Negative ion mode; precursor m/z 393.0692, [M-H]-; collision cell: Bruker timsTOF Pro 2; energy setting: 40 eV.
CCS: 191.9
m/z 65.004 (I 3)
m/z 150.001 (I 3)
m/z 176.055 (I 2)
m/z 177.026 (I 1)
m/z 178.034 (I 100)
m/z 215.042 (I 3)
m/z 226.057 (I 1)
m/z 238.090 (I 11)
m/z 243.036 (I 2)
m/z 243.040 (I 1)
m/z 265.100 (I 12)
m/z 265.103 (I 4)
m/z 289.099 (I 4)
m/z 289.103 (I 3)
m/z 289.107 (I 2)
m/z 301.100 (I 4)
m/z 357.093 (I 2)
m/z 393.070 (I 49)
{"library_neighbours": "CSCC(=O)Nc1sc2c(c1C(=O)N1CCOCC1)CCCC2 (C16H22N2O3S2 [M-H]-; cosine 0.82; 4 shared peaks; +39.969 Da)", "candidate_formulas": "C18H19ClN2O4S (+2.7 ppm), C17H21Cl2FO5 (+3.7 ppm), C23H19ClO2S (-7.5 ppm), C22H10F4N2O (+9.0 ppm); 208 CHNOPSFCl formulas within 10 ppm", "formula": "C18H19ClN2O4S", "fragments": "265.103 C13H17N2O2S-; 238.090 C12H16NO2S-; 178.034 C9H8NOS-", "groups": "amide, morpholine, furan, thiophene, aryl chloride", "smiles": "O=C(Nc1sc2c(c1C(=O)N1CCOCC1)CCCC2)c1ccc(Cl)o1"}
